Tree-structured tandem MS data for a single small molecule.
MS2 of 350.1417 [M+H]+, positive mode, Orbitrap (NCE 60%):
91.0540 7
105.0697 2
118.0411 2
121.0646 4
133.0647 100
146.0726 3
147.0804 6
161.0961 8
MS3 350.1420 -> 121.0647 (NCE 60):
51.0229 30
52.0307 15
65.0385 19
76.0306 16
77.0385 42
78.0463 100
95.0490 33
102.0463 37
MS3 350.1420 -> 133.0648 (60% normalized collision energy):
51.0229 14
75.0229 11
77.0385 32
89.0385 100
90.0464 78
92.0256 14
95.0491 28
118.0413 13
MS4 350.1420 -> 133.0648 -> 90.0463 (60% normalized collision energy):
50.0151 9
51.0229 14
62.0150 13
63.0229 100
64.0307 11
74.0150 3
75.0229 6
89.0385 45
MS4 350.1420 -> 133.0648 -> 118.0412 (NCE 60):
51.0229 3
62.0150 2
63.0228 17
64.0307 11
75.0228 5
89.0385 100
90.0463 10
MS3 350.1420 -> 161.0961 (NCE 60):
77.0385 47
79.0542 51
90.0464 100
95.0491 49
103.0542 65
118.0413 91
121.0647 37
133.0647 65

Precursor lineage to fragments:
C18H24NO4S+ -(C10H15NO3S)-> C8H9O+
C18H24NO4S+ -(C9H15NO3S)-> C9H9O+ -(C2H3O)-> C7H6+
C18H24NO4S+ -(C9H15NO3S)-> C9H9O+ -(CH3)-> C8H6O+
C18H24NO4S+ -(C7H11NO3S)-> C11H13O+
formula	C18H23NO4S
smiles	C1(C(=O)N2CC3CCS(=O)(=O)C3C2)(c2ccc(OC)cc2)CCC1
